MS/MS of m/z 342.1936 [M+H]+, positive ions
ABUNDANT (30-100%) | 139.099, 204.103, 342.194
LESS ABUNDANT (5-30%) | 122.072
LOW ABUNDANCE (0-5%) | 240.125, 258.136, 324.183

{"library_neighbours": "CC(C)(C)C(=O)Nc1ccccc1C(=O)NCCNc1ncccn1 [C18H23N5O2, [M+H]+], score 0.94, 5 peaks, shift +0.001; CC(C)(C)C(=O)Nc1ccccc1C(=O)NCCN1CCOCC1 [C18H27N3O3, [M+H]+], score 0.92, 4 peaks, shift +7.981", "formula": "C18H23N5O2", "smiles": "CC(C)(C)C(=O)Nc1ccccc1C(=O)NC1CCCn2ncnc21", "name": "2-(2,2-dimethylpropanamido)-N-{5H,6H,7H,8H-[1,2,4]triazolo[1,5-a]pyridin-8-yl}benzamide", "instrument": "Bruker timsTOF Pro 2", "collision_energy": "20 eV"}
